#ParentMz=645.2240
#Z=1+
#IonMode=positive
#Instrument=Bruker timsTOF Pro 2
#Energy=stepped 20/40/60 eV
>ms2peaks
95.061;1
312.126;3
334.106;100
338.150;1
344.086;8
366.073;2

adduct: [2M+Na]+
formula: C15H18FNO5
